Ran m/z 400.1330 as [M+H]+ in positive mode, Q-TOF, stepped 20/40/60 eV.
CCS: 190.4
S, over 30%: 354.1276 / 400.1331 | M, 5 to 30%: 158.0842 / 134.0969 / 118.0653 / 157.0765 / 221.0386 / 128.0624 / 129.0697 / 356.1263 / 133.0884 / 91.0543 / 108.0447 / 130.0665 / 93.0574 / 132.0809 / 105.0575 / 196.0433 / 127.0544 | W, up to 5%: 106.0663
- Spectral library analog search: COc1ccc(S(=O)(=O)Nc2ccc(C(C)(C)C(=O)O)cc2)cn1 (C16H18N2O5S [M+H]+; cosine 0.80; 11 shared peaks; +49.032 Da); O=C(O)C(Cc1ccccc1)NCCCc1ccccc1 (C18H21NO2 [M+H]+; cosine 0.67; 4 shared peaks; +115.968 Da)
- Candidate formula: C20H21N3O4S
- Which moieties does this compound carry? carboxylic acid; aniline nitrogen; sulfonamide; benzene ring; pyrazole
- Please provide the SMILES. c1(NS(=O)(=O)c2cnn(-c3ccc(C)cc3)c2)ccc(C(C)(C)C(=O)O)cc1
